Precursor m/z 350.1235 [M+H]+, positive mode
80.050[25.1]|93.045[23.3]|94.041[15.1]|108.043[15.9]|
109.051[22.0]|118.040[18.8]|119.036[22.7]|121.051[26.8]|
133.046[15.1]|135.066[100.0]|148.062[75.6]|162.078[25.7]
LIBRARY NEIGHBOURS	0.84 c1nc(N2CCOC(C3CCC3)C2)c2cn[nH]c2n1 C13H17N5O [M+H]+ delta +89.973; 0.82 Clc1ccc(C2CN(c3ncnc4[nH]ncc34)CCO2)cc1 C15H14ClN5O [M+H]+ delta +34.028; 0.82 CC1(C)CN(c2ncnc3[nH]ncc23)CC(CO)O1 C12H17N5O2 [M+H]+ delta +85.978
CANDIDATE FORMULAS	C15H21F2NO4S (+0.8 ppm), C18H18ClF2N3 (+1.4 ppm), C16H14F3N5O (+3.4 ppm); 77 CHNOPSFCl formulas within 10 ppm
FORMULA	C16H14F3N5O
SMILES	FC(F)(F)c1ccccc1C1CN(c2ncnc3[nH]ncc23)CCO1
INSTRUMENT	Bruker timsTOF Pro 2
COLLISION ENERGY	60 eV
CCS	176.2
